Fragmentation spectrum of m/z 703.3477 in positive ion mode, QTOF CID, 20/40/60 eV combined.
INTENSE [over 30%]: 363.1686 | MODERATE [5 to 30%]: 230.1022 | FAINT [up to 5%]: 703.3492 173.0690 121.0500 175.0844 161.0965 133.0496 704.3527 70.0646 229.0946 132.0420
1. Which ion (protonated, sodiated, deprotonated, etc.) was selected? [2M+Na]+
2. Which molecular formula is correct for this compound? C20H24N2O3
3. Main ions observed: 363.1686 C20H24N2NaO3+, 175.0844 C8H12N2NaO+, 173.0690 C8H10N2NaO+
4. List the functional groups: amide, benzene ring, pyrrolidine
5. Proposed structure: Cc1cc(C2CCCN2C(=O)C(C)Oc2ccc3c(c2)CCC3)no1
